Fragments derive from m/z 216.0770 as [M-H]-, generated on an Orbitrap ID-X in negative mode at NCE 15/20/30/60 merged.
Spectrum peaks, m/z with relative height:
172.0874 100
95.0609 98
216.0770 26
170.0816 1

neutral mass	217.0851
neutral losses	CO2 (carbon dioxide) to 172.0874
formula	C11H11N3O2
smiles	Cc1cc(C)n(-c2ccc(C(=O)O)cn2)n1
